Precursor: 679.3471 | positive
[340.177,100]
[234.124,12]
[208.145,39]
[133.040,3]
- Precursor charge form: [2M+H]+
- What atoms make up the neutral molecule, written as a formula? C18H21N5O2
- Which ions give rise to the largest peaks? 340.177 C18H22N5O2+; 234.124 C12H16N3O2+; 208.145 C11H18N3O+
- Ring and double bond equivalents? 11
- Anyone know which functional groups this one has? amide, nitrile, pyrrolidine
- What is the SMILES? CCc1nnc(C23CCCC2CN(C(=O)c2cc(C#N)[nH]c2C)C3)o1
- MS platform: Bruker timsTOF Pro 2
- Collision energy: 40 eV
- CCS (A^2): 252.4
